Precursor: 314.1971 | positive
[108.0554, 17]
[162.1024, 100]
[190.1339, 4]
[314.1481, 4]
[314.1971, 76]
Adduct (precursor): [M+H]+. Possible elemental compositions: C17H23N5O (-1.4 ppm), C12H23F4N5 (+2.8 ppm), C14H29F2NO2S (+3.6 ppm); 8 CHNOPSFCl formulas within 5 ppm. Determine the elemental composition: C17H23N5O. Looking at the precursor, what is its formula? C17H24N5O+. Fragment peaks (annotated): 190.1339 C11H16N3+; 162.1024 C9H12N3+; 108.0554 C5H6N3+. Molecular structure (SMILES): CC(C)(C)c1ccc(OCC2CCN(c3cnccn3)C2)nn1. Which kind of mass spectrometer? Orbitrap ID-X. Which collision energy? NCE 20.
